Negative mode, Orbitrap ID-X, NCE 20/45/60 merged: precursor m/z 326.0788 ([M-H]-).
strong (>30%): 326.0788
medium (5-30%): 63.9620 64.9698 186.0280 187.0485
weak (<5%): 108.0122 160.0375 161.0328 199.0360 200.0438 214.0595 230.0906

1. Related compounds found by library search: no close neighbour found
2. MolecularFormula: C11H16F3N3O3S
3. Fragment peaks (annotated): 187.0485 C8H6F3N2-; 64.9698 HO2S-; 63.9620 O2S-
4. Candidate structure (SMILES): CCNS(=O)(=O)c1ccc(C(F)(F)F)nc1NCCOC
